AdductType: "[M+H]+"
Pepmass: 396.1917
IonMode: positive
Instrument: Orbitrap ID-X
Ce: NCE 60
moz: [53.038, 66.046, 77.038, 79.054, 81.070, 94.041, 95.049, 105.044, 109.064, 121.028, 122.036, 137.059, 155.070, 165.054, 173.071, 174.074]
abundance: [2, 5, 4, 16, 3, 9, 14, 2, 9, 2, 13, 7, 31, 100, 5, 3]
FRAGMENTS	173.071 C10H9N2O+, 165.054 C9H9O3+, 137.059 C8H9O2+, 109.064 C7H9O+, 95.049 C6H7O+, 79.054 C6H7+, 77.038 C6H5+
DIAGNOSTIC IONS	77.038 = phenyl
FORMULA	C22H25N3O4
NAME	vesnarinone
SMILES	N1(c2ccc3c(c2)CCC(=O)N3)CCN(C(=O)c2ccc(OC)c(OC)c2)CC1
